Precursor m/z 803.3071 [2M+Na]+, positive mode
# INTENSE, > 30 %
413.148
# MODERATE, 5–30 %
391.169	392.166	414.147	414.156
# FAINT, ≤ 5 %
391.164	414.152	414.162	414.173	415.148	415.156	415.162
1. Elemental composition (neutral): C23H22N2O4
2. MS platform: Bruker timsTOF Pro 2
3. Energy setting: 20 eV
4. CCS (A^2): 288.4
